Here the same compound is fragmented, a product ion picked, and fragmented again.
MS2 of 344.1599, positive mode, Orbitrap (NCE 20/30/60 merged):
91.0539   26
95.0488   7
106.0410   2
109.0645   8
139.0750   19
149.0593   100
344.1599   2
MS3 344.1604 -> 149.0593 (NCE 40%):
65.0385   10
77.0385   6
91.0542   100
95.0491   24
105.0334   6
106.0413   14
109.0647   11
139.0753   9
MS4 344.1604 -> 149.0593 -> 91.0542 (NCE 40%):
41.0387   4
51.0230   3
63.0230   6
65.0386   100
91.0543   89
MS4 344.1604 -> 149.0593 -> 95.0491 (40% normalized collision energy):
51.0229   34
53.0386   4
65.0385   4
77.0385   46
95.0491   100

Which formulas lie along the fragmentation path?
C18H22N3O4+ -(C9H13N3O2)-> C9H9O2+ -(C2H2O2)-> C7H7+
C18H22N3O4+ -(C9H13N3O2)-> C9H9O2+ -(C3H2O)-> C6H7O+
adduct: [M+H]+
formula: C18H21N3O4
smiles: c1nc(C(=O)N2CCN(C(=O)c3ccc(C)c(OC)c3)CC2)c(C)o1
